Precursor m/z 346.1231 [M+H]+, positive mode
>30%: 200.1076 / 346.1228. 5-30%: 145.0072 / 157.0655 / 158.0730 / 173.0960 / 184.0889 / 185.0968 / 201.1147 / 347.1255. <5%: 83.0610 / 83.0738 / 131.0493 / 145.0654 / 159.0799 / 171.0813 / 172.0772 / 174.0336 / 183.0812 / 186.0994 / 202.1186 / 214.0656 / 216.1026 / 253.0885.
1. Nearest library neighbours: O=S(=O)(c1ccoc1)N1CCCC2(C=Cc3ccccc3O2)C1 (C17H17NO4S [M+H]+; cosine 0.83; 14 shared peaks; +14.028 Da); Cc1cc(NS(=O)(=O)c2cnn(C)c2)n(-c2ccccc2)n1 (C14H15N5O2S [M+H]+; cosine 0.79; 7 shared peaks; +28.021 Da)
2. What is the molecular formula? C17H19N3O3S
3. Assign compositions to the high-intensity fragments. 200.1076 C13H14NO+; 185.0968 C13H13O+; 184.0889 C8H14N3S+; 173.0960 C12H13O+; 145.0072 C4H5N2O2S+
4. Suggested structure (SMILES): Cn1cc(S(=O)(=O)N2CCCC3(C=Cc4ccccc4O3)C2)cn1
5. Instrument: Bruker timsTOF Pro 2
6. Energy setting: 20 eV
7. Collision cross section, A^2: 170.6
